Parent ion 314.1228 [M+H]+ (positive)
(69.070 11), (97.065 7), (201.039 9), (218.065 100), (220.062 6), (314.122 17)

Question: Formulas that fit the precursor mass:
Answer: C9H20ClN5O5 (+0.7 ppm), C15H20FNO3S (+2.3 ppm), C9H21FN5O2PS (+5.6 ppm), C11H20FNO8 (-5.7 ppm); 38 CHNOPSFCl formulas within 10 ppm
Question: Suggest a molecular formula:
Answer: C15H20FNO3S
Question: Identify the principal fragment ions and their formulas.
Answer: 218.065 C9H13FNO2S+; 201.039 C9H10FO2S+; 69.070 C5H9+
Question: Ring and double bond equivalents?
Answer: 6
Question: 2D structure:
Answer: O=C(NCCCS(=O)(=O)c1ccccc1F)C1CCCC1
Question: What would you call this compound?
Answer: N-[3-(2-fluorobenzenesulfonyl)propyl]cyclopentanecarboxamide
Question: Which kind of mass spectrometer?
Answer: Bruker timsTOF Pro 2
Question: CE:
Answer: 20 eV
Question: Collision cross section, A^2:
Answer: 169.9
